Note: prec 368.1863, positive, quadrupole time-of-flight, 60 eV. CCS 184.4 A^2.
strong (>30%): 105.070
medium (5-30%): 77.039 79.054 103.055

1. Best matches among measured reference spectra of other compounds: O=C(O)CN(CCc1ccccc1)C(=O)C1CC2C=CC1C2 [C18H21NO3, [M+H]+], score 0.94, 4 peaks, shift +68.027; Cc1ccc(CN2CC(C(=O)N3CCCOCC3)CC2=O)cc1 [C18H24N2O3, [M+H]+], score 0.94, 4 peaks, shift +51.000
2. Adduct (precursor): [M+H]+
3. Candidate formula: C22H25NO4
4. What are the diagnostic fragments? 77.039 = phenyl
5. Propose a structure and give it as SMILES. Cc1ccccc1COC(C)C(=O)N1CC(C(=O)O)C(c2ccccc2)C1
